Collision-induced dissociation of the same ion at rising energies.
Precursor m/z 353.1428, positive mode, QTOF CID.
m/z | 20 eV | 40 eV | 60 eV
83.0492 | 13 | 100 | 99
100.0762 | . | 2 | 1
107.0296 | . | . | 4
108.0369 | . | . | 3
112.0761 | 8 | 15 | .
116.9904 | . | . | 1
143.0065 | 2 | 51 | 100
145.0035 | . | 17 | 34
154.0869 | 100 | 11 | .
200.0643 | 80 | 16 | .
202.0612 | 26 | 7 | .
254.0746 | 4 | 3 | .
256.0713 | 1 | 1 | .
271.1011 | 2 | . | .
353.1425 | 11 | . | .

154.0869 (C8H12NO2+) is most intense at low collision energy but is overtaken by 143.0065 (C7H5ClF+) at high collision energy.
Q: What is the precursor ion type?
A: [M+H]+
Q: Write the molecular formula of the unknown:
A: C18H22ClFN2O2
Q: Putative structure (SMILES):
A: CC1CC1C(=O)NCCC(=O)N(Cc1c(F)cccc1Cl)C1CC1
